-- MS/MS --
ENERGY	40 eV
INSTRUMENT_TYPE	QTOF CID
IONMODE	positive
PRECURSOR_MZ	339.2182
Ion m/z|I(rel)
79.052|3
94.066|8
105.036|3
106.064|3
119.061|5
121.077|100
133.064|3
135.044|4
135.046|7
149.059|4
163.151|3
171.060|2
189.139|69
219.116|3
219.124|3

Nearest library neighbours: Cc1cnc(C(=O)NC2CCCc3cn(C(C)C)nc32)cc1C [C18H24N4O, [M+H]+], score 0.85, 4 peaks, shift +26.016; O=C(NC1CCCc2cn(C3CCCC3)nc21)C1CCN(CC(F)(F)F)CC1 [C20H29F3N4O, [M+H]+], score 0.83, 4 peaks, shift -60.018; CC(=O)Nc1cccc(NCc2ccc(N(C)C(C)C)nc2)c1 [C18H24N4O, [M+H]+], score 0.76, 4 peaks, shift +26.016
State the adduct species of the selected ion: [M+H]+
Formula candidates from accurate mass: C20H26N4O (+0.8 ppm), C17H35FOS2 (-1.2 ppm), C18H31N2O2P (-4.1 ppm), C17H30N4OS (-9.2 ppm), C17H36ClO2P (-9.5 ppm); 25 CHNOPSFCl formulas within 10 ppm
What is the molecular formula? C20H26N4O
What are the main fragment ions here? 189.139 C12H17N2+, 121.077 C7H9N2+, 119.061 C7H7N2+, 94.066 C6H8N+
Candidate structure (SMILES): O=C(CCc1cccnc1)NC1CCCc2cn(C3CCCC3)nc21
